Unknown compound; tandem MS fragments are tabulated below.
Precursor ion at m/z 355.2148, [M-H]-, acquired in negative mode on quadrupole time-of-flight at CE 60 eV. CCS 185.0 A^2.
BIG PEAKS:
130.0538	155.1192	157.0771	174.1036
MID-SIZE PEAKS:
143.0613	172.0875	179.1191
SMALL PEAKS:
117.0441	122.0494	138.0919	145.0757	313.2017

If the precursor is [M-H]-, then M = 355.2148 + 1.0073 = 356.2221 Da.
Candidates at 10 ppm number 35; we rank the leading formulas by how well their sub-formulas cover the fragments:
C13H25FN10O +6.7 ppm, 97%
C20H28N4O2 +2.4 ppm, 95%
C16H24N10 +9.9 ppm, 83%
Candidate C20H28N4O2 preferred (+2.4 ppm, RDBE 9); candidates such as C13H25FN10O achieve the same coverage only with more heteroatom kinds.
Annotated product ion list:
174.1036 C10H12N3-, loss of C10H15NO2
157.0771 C10H9N2-, loss of C10H18N2O2
155.1192 C8H15N2O-, loss of C12H12N2O
143.0613 C9H7N2-, loss of C11H20N2O2
130.0538 C8H6N2-, loss of C12H21N2O2
Substructure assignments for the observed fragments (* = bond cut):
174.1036 *NCCCc1nc2ccccc2[nH]1
157.0771 *CCCc1nc2ccccc2[nH]1
155.1192 *NC(=O)C1(N*)CCC(C)CC1
143.0613 *CCc1nc2ccccc2[nH]1
It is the C20H28N4O2 compound drawn as CC(=O)NC1(C(=O)NCCCc2nc3ccccc3[nH]2)CCC(C)CC1.
